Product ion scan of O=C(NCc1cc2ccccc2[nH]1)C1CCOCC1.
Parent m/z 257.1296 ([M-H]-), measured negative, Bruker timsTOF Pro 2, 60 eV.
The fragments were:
98.062:28 110.059:3 116.050:100 128.071:10 129.057:46 143.061:3 144.061:3 145.076:4
CCS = 167.0
